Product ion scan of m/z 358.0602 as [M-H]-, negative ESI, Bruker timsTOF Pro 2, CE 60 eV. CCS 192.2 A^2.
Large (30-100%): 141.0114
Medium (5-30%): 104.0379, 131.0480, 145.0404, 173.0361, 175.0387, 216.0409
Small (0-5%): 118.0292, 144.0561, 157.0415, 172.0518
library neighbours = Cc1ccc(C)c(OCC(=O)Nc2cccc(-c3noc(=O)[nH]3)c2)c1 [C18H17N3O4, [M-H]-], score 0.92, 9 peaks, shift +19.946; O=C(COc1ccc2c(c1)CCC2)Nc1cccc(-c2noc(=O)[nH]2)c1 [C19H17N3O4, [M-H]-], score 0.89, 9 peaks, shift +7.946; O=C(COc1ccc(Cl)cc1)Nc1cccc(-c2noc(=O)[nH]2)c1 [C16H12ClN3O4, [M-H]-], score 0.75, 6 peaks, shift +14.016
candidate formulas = C17H14ClN3O4 (+0.5 ppm), C14H21Cl2F2NOS (-4.0 ppm), C16H17ClF2NO2P (+5.9 ppm), C10H16F3N5O2S2 (-6.3 ppm); 123 CHNOPSFCl formulas within 10 ppm
formula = C17H14ClN3O4
fragments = 216.0409 C10H6N3O3-; 145.0404 C8H5N2O-; 141.0114 C7H6ClO-
smiles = Cc1c(Cl)cccc1OCC(=O)Nc1cccc(-c2noc(=O)[nH]2)c1
name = 2-(3-chloro-2-methylphenoxy)-N-[3-(5-oxo-4,5-dihydro-1,2,4-oxadiazol-3-yl)phenyl]acetamide
